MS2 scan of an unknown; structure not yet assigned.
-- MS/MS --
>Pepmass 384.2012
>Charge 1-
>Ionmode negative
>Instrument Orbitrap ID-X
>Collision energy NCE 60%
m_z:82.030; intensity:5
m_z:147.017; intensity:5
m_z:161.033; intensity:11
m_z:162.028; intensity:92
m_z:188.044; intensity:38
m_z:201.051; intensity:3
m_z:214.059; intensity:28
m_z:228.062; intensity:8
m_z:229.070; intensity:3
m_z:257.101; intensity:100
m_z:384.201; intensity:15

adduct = [M-H]-
formula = C18H26F3N5O
smiles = n1cnc(C(F)(F)F)cc1NC1CCN(CC(=O)N2CCCCCC2)CC1
